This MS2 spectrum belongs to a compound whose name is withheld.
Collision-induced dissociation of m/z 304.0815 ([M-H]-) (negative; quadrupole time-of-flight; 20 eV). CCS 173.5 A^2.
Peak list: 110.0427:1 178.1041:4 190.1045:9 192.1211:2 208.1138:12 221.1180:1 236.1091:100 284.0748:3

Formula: C13H17F2NO3S
Groups: alcohol; sulfonamide; benzene ring; aryl fluoride
Smiles: O=S(=O)(Cc1c(F)cccc1F)NCC1(CCO)CC1
Name: 1-(2,6-difluorophenyl)-N-{[1-(2-hydroxyethyl)cyclopropyl]methyl}methanesulfonamide
